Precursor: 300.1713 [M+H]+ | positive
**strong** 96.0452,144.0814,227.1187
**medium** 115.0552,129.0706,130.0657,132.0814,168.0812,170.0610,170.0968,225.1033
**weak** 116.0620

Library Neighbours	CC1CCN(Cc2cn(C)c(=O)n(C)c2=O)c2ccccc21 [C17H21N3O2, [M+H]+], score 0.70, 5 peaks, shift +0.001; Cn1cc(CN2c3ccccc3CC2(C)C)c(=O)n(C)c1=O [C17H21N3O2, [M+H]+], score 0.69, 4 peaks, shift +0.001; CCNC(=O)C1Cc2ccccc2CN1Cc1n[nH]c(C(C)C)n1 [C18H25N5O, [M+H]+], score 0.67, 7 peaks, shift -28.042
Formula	C17H21N3O2
Smiles	C1c2ccccc2CN(Cc2cc(C)no2)C1C(=O)NCC
Instrument	Bruker timsTOF Pro 2
Collision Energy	40 eV
Ccs	170.4
